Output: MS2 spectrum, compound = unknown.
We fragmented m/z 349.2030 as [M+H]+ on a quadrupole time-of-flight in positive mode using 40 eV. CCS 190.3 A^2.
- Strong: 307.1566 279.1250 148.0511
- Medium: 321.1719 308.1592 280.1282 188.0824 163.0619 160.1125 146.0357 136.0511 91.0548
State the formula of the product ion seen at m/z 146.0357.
C7H4N3O+
Neutral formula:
C21H24N4O
Write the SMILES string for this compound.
CC(C)n1ncc2cc(C(=O)NCC3(c4ccccc4)CCC3)cnc21
